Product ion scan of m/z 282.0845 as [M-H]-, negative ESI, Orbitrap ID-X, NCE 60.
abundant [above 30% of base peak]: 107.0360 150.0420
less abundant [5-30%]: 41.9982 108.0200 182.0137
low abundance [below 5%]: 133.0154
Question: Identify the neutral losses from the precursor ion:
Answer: C5H8O4 (an anhydropentose) to 150.0420
Question: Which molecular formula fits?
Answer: C10H13N5O5
Question: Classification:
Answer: Nucleosides, nucleotides, and analogues > Purine nucleosides
Question: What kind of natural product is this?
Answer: Carbohydrates / Nucleosides / Purine nucleos(t)ides
Question: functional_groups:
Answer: alcohol, aniline nitrogen, imidazole, pyrimidine
Question: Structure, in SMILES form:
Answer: Nc1[nH]c(=O)nc2c1ncn2C1OC(CO)C(O)C1O
Question: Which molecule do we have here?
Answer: isoguanosine
Question: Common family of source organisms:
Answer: Euphorbiaceae
